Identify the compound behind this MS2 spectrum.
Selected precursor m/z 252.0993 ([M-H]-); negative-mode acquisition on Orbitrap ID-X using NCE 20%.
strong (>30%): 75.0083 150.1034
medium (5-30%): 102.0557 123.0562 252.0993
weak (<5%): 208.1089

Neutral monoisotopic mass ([M-H]-): 252.0993 + 1.0073 = 253.1066 Da
Exam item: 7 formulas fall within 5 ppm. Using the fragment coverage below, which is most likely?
C11H15N3O4 +1.3 ppm, 100%
C9H17F2N3OS +2.1 ppm, 52%
C8H16FN3O5 -3.2 ppm, 47%
C12H11N7 -4.0 ppm, 0%
C6H16ClN7O2 +4.6 ppm, 6%
C11H15N3O4 accounts for m/z 75.0083 as C2H3O3-, something the runner-up C9H17F2N3OS cannot do.
Highest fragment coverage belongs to C11H15N3O4, which deviates by +1.3 ppm and has RDBE 6.
How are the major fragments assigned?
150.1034 C8H12N3-, loss of C3H2O4
123.0562 C6H7N2O-, loss of C5H7NO3
102.0557 C4H8NO2-, loss of C7H6N2O2
75.0083 C2H3O3-, loss of C9H11N3O
For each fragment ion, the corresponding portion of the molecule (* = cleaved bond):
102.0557 *OCC(=O)N(*)CC
75.0083 *OC(*)C(=O)O
Record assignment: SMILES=CCN1C(=O)COC(C(=O)O)C1c1ccnn1C; formula=C11H15N3O4
